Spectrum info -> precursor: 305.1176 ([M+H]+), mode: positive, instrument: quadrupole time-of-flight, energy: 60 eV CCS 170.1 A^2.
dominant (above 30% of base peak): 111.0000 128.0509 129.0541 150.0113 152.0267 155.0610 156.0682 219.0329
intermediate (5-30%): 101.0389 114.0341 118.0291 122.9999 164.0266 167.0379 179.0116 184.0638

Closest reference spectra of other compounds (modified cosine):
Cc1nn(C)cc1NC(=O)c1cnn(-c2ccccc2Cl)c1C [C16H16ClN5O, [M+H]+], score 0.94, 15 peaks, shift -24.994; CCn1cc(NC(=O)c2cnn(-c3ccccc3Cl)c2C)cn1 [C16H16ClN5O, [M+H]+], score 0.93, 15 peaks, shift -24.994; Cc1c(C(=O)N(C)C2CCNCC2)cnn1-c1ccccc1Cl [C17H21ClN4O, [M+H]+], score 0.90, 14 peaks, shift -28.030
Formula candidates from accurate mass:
C13H22ClN2O2P (-1.4 ppm), C15H17ClN4O (+4.1 ppm), C12H20F4O2S (-5.6 ppm), C7H21ClN6O3S (+6.2 ppm); 50 CHNOPSFCl formulas within 10 ppm
Neutral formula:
C15H17ClN4O
Can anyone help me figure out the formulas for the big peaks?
219.0329 C11H8ClN2O+, 156.0682 C10H8N2+, 155.0610 C10H7N2+, 111.0000 C6H4Cl+
Which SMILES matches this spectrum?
Cc1c(C(=O)N2CCNCC2)cnn1-c1ccccc1Cl
